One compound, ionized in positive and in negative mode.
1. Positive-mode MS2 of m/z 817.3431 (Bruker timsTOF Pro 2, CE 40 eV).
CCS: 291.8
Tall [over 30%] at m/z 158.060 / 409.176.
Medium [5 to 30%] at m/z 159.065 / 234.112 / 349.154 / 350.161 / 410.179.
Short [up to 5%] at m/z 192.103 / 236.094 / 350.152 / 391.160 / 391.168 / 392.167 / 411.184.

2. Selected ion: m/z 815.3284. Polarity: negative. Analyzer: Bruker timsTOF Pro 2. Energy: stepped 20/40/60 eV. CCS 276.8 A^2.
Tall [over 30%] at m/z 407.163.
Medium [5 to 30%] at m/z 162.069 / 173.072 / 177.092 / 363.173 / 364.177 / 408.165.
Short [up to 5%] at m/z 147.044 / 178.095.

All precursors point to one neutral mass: 408.1679 from 817.3431 as [2M+H]+; 408.1678 from 815.3284 as [2M-H]-.
1. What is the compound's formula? C23H24N2O5
2. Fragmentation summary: from the [2M+H]+ precursor, 409.176 C23H25N2O5+, 349.154 C21H21N2O3+, 234.112 C13H16NO3+, 192.103 C11H14NO2+, 158.060 C10H8NO+
3. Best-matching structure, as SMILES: COc1cc2c(cc1OC)C(CC(=O)O)N(C(=O)c1cn(C)c3ccccc13)CC2
